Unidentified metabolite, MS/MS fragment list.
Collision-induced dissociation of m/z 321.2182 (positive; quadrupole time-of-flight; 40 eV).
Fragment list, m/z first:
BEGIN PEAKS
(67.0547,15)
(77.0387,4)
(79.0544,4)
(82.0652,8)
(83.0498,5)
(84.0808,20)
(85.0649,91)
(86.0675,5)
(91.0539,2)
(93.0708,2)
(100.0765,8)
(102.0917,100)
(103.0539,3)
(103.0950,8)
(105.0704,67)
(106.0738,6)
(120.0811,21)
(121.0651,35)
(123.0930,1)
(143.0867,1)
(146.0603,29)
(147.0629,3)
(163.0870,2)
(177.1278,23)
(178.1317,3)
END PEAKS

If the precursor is [M+H]+, then M = 321.2182 - 1.0073 = 320.2109 Da.
Formula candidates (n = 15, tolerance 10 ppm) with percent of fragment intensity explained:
C15H29FN2O4 -0.7 ppm, 56%
C18H28N2O3 +2.9 ppm, 96%
C12H29N6O2P +6.1 ppm, 56%
C11H25FN8O2 +7.7 ppm, 62%
Top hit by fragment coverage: C18H28N2O3 [+2.9 ppm, RDBE 6]
Subformula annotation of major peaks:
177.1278 C12H17O+, loss of C6H12N2O2
146.0603 C9H8NO+, loss of C9H21NO2
121.0651 C8H9O+, loss of C10H20N2O2
120.0811 C8H10N+, loss of C10H19NO3
105.0704 C8H9+, loss of C10H20N2O3
102.0917 C5H12NO+, loss of C13H17NO2
85.0649 C5H9O+, loss of C13H20N2O2
With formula C18H28N2O3, the structure that explains the spectrum is CC(C)(C)OCc1cccc(CNC(=O)NCC2CCCO2)c1.
